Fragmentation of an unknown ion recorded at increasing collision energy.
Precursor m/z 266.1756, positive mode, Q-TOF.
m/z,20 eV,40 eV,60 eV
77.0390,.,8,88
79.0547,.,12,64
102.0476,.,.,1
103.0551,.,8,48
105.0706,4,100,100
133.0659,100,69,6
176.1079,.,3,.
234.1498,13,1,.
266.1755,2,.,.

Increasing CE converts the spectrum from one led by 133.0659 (C9H9O+) to one led by 105.0706 (C8H9+).
adduct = [M+H]+
fragments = 234.1498 C14H20NO2+, 133.0659 C9H9O+, 105.0706 C8H9+, 103.0551 C8H7+, 77.0390 C6H5+
formula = C15H23NO3
smiles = COCCN(CCOC)C(=O)c1cccc(C)c1C
